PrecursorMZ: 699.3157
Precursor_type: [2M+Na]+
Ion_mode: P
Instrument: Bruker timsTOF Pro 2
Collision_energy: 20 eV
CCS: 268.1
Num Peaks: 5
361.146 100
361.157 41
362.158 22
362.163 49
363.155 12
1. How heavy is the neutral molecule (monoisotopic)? 338.1630
2. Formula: C20H22N2O3
